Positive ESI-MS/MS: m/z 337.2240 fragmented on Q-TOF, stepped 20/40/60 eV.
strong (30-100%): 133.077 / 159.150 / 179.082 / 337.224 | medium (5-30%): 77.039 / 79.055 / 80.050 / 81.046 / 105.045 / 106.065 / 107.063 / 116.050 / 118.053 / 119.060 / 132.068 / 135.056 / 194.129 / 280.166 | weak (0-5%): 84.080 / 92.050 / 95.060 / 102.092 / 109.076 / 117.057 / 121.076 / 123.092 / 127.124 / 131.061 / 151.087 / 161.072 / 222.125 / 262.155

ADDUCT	[M+H]+
PRECURSOR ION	C17H29N4O3+
FORMULA	C17H28N4O3
SMILES	COCCN1CCN(C(=O)c2c[nH]nc2C2CCOCC2)CC1C
